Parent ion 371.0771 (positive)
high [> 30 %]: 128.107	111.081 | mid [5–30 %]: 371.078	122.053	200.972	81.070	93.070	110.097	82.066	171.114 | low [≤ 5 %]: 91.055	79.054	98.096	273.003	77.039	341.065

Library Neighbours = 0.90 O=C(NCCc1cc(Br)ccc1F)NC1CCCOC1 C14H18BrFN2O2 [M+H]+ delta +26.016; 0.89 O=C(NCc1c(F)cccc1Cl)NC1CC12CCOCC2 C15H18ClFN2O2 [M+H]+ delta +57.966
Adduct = [M+H]+
Formula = C16H20BrFN2O2
Fragments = 200.972 C8H7BrF+, 128.107 C7H14NO+, 122.053 C8H7F+, 111.081 C7H11O+, 81.070 C6H9+
Smiles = CC(NC(=O)NC1CC12CCOCC2)c1ccc(Br)cc1F
Instrument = Bruker timsTOF Pro 2
Collision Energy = 20/40/60 eV combined
Ccs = 175.1
